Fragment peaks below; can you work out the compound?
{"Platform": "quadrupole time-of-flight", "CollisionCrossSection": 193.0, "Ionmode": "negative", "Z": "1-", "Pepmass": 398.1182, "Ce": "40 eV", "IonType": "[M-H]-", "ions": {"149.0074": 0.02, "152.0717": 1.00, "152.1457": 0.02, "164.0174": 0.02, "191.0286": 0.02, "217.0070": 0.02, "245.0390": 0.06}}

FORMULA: C20H21N3O4S
GROUPS: amide, imide, phenol, benzene ring, thiazole
SMILES: O=C(CCN1C(=O)C2CCCCC2C1=O)Nc1nc(-c2ccc(O)cc2)cs1
